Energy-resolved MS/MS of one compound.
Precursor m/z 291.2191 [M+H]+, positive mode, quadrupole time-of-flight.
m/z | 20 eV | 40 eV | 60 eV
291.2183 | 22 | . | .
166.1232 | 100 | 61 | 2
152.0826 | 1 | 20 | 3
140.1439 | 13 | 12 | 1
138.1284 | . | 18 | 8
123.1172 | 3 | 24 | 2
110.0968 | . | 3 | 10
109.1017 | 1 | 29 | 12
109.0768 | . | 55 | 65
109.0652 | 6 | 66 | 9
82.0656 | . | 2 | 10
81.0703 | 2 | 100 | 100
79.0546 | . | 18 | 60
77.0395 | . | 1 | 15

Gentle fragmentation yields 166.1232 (C10H16NO+) as the main ion, while stronger fragmentation makes 81.0703 (C6H9+) the main ion.
Fragments: 166.1232 C10H16NO+; 152.0826 C7H10N3O+; 140.1439 C9H18N+; 138.1284 C9H16N+; 123.1172 C9H15+; 109.1017 C8H13+; 109.0768 C6H9N2+; 109.0652 C7H9O+
Formula: C16H26N4O
Smiles: CC1CN(C(=O)NCCc2cnn(C)c2)C2CCCCC12
